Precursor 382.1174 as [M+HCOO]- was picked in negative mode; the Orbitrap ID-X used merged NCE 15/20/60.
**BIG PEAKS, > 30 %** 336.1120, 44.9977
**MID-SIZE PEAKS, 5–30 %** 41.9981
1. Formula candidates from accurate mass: C15H20N3O4P (+0.2 ppm), C16H20ClN3O3 (-0.4 ppm), C9H19F4N5O2S (-1.1 ppm), C10H23F3N3O2PS (-2.6 ppm), C11H20ClF4N3O2 (+3.5 ppm); 28 CHNOPSFCl formulas within 5 ppm
2. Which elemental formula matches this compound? C16H20ClN3O3
3. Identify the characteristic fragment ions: 41.9981 = cyanate
4. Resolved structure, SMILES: CC1CCN(C(=O)c2cc(N3CCNC3=O)ccc2Cl)CC1O
